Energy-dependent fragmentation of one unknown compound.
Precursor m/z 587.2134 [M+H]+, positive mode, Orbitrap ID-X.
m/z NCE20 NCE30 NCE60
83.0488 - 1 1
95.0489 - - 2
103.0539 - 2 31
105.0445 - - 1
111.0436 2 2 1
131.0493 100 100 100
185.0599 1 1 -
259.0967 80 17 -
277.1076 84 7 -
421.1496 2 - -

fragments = 277.1076 C15H17O5+; 259.0967 C15H15O4+; 131.0493 C9H7O+; 103.0539 C8H7+
formula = C30H34O12
class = Cinnamic acids and derivatives / Cinnamic acid esters
smiles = CC1OC(OCC2OC(OC(=O)C=Cc3ccccc3)C(O)C(O)C2O)C(OC(=O)C=Cc2ccccc2)C(O)C1O
